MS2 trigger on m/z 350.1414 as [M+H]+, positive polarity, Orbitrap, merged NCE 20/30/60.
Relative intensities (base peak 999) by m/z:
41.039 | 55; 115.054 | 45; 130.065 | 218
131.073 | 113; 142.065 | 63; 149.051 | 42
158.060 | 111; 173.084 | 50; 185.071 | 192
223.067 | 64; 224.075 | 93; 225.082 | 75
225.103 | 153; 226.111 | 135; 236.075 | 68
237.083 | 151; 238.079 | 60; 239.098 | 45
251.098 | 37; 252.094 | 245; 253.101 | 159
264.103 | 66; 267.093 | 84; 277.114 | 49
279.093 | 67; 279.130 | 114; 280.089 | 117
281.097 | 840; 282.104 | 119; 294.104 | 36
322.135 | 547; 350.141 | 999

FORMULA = C19H16FN5O
NAME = CFMTI
SMILES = Cc1c(-c2ccc3c(c2)CN(C2CC2)C3=O)nnn1-c1cccnc1F
